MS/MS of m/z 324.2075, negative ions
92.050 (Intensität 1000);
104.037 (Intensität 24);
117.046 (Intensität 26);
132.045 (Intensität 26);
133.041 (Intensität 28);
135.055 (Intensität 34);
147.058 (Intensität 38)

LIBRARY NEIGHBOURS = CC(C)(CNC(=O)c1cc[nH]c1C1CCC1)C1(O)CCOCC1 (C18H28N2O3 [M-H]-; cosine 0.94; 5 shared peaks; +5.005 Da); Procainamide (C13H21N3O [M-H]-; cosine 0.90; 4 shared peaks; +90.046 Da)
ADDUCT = [M-H]-
FORMULA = C20H27N3O
SMILES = CN(C)Cc1cccc(CCNC(=O)c2cc[nH]c2C2CCC2)c1
INSTRUMENT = Bruker timsTOF Pro 2
COLLISION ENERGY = 60 eV
CCS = 183.1
